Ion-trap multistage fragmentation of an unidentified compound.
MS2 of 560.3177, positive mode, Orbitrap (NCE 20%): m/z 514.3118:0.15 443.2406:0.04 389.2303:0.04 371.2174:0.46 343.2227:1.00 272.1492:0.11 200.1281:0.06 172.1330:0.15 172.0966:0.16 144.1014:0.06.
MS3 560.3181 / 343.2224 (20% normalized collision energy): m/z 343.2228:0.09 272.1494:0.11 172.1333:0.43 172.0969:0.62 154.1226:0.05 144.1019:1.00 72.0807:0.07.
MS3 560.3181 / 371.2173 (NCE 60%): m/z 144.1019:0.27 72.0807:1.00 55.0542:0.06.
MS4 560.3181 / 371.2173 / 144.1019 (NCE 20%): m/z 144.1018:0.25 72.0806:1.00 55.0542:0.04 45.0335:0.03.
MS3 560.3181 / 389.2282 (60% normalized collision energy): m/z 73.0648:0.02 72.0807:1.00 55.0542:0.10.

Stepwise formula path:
C26H46N3O10+, minus C9H15NO5 gives C17H31N2O5+
C26H46N3O10+, minus C8H15NO4 gives C18H31N2O6+, minus C11H17NO4 gives C7H14NO2+
C26H46N3O10+, minus C8H13NO3 gives C18H33N2O7+
1. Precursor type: [M+H]+
2. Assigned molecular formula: C26H45N3O10
3. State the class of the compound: Depsipeptides
4. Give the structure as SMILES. CC(O)C(=O)NC(C(=O)OC(C(=O)NC(C(=O)OC(C)C(=O)NC(C(=O)O)C(C)C)C(C)C)C(C)C)C(C)C
